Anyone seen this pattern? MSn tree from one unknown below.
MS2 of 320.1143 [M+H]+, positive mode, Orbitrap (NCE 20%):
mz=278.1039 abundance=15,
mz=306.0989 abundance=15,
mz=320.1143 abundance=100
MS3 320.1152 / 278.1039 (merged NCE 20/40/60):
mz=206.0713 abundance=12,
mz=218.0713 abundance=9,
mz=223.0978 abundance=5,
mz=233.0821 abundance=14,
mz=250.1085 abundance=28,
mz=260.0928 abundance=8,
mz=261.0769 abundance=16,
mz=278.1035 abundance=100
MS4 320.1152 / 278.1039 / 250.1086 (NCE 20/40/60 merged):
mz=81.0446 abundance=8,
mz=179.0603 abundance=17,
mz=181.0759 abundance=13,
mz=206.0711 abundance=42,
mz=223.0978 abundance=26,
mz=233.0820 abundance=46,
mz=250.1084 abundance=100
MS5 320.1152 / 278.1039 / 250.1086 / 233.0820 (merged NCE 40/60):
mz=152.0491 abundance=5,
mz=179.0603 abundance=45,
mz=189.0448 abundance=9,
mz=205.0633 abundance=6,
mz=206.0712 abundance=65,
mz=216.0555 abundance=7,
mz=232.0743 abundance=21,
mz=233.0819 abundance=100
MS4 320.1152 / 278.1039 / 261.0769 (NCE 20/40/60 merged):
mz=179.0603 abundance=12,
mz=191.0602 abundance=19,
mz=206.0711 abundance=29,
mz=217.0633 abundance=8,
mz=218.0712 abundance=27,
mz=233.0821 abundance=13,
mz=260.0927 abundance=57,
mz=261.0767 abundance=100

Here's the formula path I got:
C17H14N5O2+, minus C2H2O gives C15H12N5O+, minus CO gives C14H12N5+, minus H3N gives C14H9N4+
C17H14N5O2+, minus C2H2O gives C15H12N5O+, minus H3N gives C15H9N4O+
1. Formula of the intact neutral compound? C17H13N5O2
2. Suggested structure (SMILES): COC(=O)c1cc2c([nH]c3ccccc32)c(-c2ccnc(N)n2)n1
